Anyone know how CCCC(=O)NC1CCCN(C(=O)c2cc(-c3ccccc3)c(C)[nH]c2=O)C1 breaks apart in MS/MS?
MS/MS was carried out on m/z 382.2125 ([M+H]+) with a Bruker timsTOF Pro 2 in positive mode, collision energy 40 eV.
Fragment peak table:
84.0812/19, 129.0709/5, 154.1231/4, 171.1502/12, 212.0714/100
